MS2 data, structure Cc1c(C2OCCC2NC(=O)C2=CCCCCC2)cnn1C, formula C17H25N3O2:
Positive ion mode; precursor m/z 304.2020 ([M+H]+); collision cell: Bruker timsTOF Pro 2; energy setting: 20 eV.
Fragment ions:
strong (>30%): 123.0813 164.1190 208.1336
medium (5-30%): 95.0862 182.1295 304.2021
Ion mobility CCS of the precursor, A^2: 180.8
